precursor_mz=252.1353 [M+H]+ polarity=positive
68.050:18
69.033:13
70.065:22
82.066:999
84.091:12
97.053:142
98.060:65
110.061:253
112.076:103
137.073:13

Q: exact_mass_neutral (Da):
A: 251.1270
Q: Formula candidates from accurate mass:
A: C10H22NO4P (-2.5 ppm), C11H22ClNO3 (-3.2 ppm), C12H17N3O3 (+4.1 ppm), C12H17F4N (-6.7 ppm), C9H21N3O3S (-9.3 ppm); 9 CHNOPSFCl formulas within 10 ppm
Q: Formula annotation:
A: C12H17N3O3
Q: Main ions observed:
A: 112.076 C6H10NO+, 110.061 C6H8NO+, 98.060 C5H8NO+, 97.053 C5H7NO+, 82.066 C5H8N+
Q: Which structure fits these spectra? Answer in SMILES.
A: CCc1nc(C)c(C(=O)NC2CCN(C)C2=O)o1
Q: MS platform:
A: Bruker timsTOF Pro 2
Q: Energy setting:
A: 60 eV
